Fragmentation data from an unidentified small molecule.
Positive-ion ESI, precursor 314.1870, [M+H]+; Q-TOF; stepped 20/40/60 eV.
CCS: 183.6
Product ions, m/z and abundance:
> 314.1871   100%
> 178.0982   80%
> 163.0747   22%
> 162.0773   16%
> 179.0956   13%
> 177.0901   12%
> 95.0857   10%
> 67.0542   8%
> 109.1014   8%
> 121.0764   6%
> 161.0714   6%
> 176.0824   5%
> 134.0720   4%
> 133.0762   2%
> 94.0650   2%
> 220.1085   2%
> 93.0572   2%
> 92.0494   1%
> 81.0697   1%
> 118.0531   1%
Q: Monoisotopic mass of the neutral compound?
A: 313.1790
Q: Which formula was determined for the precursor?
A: C18H24N3O2+
Q: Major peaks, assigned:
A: 178.0982 C9H12N3O+, 162.0773 C9H10N2O+, 95.0857 C7H11+
Q: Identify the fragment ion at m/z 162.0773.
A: C9H10N2O+
Q: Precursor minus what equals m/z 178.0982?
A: C9H12O
Q: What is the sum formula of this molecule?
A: C18H23N3O2
Q: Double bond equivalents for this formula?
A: 9
Q: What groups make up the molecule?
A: amide, benzene ring, imidazole
Q: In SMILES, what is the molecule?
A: Cn1c(=O)n(C)c2ccc(NC(=O)CC3CC4CCC3C4)cc21
